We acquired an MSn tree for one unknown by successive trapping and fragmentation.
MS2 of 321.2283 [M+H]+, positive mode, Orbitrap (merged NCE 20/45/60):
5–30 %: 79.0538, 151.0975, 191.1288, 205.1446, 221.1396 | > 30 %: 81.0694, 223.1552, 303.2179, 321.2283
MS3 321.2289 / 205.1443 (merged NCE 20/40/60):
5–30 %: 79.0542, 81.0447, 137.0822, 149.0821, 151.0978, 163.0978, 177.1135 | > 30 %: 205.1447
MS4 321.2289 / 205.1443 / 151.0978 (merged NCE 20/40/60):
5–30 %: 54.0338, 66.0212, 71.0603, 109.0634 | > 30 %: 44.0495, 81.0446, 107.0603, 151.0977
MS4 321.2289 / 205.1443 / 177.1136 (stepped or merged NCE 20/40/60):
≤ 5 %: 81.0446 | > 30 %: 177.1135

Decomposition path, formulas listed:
C17H29N4O2+, minus C6H12O2 gives C11H17N4+, minus C4H6 gives C7H11N4+
C17H29N4O2+, minus C6H12O2 gives C11H17N4+, minus C2H4 gives C9H13N4+
{"formula": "C17H28N4O2", "smiles": "CN(CC1(O)CCCC1)c1cc(N2CCCC(CO)C2)ncn1"}
